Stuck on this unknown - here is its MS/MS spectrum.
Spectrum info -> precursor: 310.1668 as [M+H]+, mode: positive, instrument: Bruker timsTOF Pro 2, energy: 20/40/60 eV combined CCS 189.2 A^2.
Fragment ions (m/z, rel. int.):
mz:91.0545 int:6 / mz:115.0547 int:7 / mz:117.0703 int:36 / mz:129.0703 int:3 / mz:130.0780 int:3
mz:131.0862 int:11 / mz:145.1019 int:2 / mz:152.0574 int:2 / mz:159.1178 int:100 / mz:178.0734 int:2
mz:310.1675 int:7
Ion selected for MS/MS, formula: C17H20N5O+. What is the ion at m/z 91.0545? C7H7+. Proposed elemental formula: C17H19N5O. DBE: 11. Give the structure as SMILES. CC(NC(=O)Cn1cnnc1C#N)c1ccc2c(c1)CCCC2. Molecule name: 2-(3-cyano-4H-1,2,4-triazol-4-yl)-N-[1-(5,6,7,8-tetrahydronaphthalen-2-yl)ethyl]acetamide.
